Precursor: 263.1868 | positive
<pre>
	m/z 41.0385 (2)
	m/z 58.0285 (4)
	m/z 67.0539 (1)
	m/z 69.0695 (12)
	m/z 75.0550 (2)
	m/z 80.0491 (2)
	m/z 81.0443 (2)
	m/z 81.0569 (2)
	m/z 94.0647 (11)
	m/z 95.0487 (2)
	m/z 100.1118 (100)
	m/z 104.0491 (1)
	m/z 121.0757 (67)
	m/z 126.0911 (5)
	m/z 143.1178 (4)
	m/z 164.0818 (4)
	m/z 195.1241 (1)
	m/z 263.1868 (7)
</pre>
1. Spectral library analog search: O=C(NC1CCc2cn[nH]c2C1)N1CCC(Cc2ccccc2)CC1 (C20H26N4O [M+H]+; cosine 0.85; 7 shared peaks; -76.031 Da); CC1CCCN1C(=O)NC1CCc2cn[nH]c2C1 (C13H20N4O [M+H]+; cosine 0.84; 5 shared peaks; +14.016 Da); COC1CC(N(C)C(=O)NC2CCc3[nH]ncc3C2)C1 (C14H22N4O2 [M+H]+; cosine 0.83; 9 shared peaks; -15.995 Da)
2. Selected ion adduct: [M+H]+
3. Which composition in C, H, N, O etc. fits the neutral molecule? C14H22N4O
4. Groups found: urea, pyrazole
5. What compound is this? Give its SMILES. CN(C(=O)NC1CCc2cn[nH]c2C1)C1CCCC1
6. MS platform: Orbitrap ID-X
7. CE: NCE 20/30/60 merged
